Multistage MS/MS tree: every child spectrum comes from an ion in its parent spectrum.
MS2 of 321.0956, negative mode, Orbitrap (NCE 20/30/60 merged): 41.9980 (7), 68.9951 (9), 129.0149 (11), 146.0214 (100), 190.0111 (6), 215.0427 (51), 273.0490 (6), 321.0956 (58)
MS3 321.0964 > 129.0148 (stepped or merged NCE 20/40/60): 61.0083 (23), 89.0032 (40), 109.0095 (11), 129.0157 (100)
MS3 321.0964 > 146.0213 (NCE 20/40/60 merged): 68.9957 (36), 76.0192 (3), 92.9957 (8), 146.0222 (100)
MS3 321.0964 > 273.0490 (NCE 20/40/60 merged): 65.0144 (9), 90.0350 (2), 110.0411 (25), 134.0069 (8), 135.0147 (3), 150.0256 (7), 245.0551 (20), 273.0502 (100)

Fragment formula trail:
C15H12F3N4O- -(C9H9N3O)-> C6H3F3N-
ADDUCT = [M-H]-
FORMULA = C15H13F3N4O
SMILES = O=C(NC1CN(c2ccccn2)C1)c1ccc(C(F)(F)F)nc1
